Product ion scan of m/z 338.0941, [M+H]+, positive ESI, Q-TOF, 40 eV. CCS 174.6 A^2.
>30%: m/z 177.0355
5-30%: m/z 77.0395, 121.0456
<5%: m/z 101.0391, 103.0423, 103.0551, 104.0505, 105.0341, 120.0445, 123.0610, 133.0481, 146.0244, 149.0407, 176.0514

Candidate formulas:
C18H12FN3O3 (+1.6 ppm), C15H16ClF4NO (+3.5 ppm), C13H18F2NO5P (-6.7 ppm); 85 CHNOPSFCl formulas within 10 ppm
Chemical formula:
C18H12FN3O3
Loss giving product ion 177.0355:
C8H7N3O
Identify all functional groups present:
amide, benzene ring, furan, aryl fluoride
Deduced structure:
Cc1c(C(=O)Nc2nonc2-c2ccccc2)oc2ccc(F)cc12
Give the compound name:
5-fluoro-3-methyl-N-(4-phenyl-1,2,5-oxadiazol-3-yl)-1-benzofuran-2-carboxamide
